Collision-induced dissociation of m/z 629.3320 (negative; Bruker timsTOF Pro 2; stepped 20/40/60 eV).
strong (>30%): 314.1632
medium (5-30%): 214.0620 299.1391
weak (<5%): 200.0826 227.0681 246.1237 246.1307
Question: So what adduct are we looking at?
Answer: [2M-H]-
Question: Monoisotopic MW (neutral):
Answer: 315.1695
Question: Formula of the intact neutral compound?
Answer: C16H21N5O2
Question: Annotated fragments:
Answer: 314.1632 C16H20N5O2-; 214.0620 C11H8N3O2-
Question: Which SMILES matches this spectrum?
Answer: CCN1CCN(C(=O)c2cc(C)nc(O)c2)CC1c1ncc[nH]1
